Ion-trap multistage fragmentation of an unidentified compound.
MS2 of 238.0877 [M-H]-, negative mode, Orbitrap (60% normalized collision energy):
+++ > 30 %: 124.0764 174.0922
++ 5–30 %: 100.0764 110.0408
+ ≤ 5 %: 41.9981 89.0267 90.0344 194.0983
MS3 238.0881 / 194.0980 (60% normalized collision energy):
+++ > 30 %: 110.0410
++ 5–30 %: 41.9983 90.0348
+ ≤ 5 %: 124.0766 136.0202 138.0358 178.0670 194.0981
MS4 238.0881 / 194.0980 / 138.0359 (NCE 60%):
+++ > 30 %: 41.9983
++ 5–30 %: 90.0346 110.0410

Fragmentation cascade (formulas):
C12H13FNO3-, minus CO2 gives C11H13FNO-, minus C4H8 gives C7H5FNO-
{"formula": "C12H14FNO3", "smiles": "CC(C)(C)C(=O)Nc1ccc(F)c(C(=O)O)c1"}
